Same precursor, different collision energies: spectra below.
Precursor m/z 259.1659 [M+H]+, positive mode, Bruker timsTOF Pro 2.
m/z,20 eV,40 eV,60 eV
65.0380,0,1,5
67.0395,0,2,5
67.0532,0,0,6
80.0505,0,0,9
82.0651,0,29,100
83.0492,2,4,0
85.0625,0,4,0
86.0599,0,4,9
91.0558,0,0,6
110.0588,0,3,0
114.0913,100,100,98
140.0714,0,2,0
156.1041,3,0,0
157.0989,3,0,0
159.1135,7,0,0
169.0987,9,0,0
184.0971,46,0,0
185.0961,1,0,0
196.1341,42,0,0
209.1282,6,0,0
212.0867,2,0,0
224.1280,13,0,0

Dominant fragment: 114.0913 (C6H12NO+) at low energy, 82.0651 (C5H8N+) at high energy.
Q: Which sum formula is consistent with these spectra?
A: C12H22N2O4
Q: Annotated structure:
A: C1CCN(C(=O)CC(C)(C)O)C1(COC)C(N)=O
Q: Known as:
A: 1-(3-hydroxy-3-methylbutanoyl)-2-(methoxymethyl)pyrrolidine-2-carboxamide
